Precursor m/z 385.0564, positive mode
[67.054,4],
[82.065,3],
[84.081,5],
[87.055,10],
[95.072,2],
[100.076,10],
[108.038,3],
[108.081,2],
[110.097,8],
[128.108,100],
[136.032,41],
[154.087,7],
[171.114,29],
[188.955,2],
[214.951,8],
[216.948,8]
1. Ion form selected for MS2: [M+H]+
2. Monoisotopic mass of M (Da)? 384.0485
3. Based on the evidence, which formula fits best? C16H18BrFN2O3
4. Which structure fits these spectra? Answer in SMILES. O=C(NC1COc2cc(F)c(Br)cc21)N1CCOCC2(CC2)C1
5. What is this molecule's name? N-(5-bromo-6-fluoro-2,3-dihydro-1-benzofuran-3-yl)-5-oxa-8-azaspiro[2.6]nonane-8-carboxamide
6. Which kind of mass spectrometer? Bruker timsTOF Pro 2
7. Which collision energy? 20/40/60 eV combined
8. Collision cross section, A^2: 177.2
